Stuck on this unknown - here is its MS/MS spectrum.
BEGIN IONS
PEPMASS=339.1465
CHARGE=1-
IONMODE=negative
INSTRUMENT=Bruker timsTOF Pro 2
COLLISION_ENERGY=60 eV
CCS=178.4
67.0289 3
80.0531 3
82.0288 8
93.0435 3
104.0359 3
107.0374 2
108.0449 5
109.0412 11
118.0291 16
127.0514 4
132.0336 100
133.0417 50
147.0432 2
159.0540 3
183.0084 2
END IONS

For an [M-H]- ion, the uncharged species has mass 339.1465 + 1.0073 = 340.1538 Da.
Against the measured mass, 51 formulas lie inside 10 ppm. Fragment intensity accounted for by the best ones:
C18H20N4O3 +0.7 ppm, 96%
C11H20N10OS -1.3 ppm, 93%
C15H21FN4O4 -2.7 ppm, 95%
C13H21ClN8O +3.2 ppm, 93%
Result: C18H20N4O3 (+0.7 ppm, RDBE 11). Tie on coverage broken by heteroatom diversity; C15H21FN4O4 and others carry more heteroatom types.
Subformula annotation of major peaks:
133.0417 C7H5N2O-, loss of C11H14N2O2
132.0336 C7H4N2O-, loss of C11H15N2O2
127.0514 C5H7N2O2-, loss of C13H12N2O
118.0291 C7H4NO-, loss of C11H15N3O2
109.0412 C5H5N2O-, loss of C13H14N2O2
108.0449 C6H6NO-, loss of C12H13N3O2
82.0288 C4H4NO-, loss of C14H15N3O2
The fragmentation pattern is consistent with O=C1CCC(C(=O)NC2CC3(C2)CC3Nc2nc3ccccc3o2)N1, formula C18H20N4O3.
